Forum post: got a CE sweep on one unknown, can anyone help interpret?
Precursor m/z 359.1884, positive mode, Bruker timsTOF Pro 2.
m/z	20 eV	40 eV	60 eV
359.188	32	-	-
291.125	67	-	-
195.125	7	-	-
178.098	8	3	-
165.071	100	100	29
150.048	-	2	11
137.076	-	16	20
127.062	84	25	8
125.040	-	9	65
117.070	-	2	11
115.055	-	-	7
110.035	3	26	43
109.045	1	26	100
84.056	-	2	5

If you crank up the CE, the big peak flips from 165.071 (C10H10FO+) to 109.045 (C7H6F+).
Q: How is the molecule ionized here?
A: [M+H]+
Q: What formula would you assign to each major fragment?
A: 291.125 C14H16FN4O2+, 165.071 C10H10FO+, 137.076 C9H10F+, 127.062 C4H7N4O+, 125.040 C7H6FO+, 117.070 C9H9+, 110.035 C4H4N3O+, 109.045 C7H6F+
Q: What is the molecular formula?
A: C19H23FN4O2
Q: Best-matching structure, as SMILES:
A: CC(C1CC1)n1cc(NC(=O)NC2CCCOc3cc(F)ccc32)cn1
